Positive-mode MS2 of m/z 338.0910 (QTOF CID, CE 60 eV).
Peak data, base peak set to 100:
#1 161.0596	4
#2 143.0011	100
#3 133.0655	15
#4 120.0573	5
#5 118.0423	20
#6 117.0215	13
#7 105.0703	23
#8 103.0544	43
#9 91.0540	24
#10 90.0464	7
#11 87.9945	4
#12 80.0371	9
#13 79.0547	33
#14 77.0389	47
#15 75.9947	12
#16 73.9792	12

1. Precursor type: [M+H]+
2. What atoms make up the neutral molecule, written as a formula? C15H16ClN3O4
3. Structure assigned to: 4-{2-[(4-chloro-1-methyl-1H-pyrazol-5-yl)formamido]ethyl}-3-methoxybenzoic acid
4. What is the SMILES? COc1cc(C(=O)O)ccc1CCNC(=O)c1c(Cl)cnn1C
